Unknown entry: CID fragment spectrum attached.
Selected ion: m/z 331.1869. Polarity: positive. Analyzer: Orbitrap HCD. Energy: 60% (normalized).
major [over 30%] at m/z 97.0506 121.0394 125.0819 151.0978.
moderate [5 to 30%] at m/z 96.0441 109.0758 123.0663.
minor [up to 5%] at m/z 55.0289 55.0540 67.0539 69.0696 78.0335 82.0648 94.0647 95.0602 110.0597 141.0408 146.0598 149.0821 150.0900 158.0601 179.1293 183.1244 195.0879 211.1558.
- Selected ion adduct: [M+H]+
- How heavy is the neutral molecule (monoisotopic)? 330.1804
- Give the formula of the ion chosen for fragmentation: C16H23N6O2+
- Which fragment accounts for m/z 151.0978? C7H11N4+
- Assigned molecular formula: C16H22N6O2
- Compute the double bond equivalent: 9
- Structural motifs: amide; methoxy; aniline nitrogen; pyridine; piperidine
- Please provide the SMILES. c1ccc(NC(=O)c2nnc(N3CCC(OC)CC3)n2CC)nc1
